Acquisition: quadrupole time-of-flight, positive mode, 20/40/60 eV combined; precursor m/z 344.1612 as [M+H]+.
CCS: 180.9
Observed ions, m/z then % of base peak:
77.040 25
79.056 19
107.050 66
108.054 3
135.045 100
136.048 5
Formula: C18H21N3O4
Smiles: CC1OCCN(C(=O)c2ccoc2C2CC2)C1c1nc(C2CC2)no1
